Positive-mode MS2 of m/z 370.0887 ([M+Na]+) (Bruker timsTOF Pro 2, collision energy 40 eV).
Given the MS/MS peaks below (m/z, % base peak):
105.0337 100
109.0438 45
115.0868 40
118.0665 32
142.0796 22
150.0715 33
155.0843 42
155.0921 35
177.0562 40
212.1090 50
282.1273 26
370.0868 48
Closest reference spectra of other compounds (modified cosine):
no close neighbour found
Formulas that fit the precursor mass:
C12H18ClN5O5 (-0.5 ppm), C18H18FNO3S (+1.0 ppm), C13H25Cl2FNO2P (+3.1 ppm), C13H19ClFN5OS (+3.4 ppm); 82 CHNOPSFCl formulas within 10 ppm
Chemical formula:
C18H18FNO3S
Major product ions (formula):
150.0715 C9H9FN+; 105.0337 C7H5O+
Give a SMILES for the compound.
O=C(c1ccccc1)N(Cc1ccccc1F)C1CCS(=O)(=O)C1
